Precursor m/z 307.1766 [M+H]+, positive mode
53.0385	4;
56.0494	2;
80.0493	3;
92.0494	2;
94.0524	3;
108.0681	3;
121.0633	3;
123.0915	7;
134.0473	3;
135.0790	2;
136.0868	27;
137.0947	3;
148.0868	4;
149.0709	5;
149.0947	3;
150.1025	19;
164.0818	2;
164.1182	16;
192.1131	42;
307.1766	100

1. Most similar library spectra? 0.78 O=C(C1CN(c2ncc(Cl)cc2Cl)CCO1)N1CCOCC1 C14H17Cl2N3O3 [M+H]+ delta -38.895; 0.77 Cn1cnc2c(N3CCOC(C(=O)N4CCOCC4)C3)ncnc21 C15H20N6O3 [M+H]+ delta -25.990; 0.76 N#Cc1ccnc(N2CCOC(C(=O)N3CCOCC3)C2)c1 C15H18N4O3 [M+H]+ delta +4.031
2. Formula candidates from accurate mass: C15H22N4O3 (+0.4 ppm), C12H23FN4O4 (-3.3 ppm), C14H26O7 (+4.8 ppm); 9 CHNOPSFCl formulas within 5 ppm
3. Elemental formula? C15H22N4O3
4. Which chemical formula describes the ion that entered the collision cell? C15H23N4O3+
5. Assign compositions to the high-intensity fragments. 192.1131 C10H14N3O+, 164.1182 C9H14N3+, 150.1025 C8H12N3+, 149.0709 C8H9N2O+, 148.0868 C8H10N3+, 136.0868 C7H10N3+, 123.0915 C7H11N2+, 53.0385 C4H5+
6. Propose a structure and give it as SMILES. CCc1cc(N2CCOC(C(=O)N3CCOCC3)C2)ncn1
7. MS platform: Orbitrap ID-X, MSn scans merged into one pseudo-MS2
8. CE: merged NCE 20/40/60
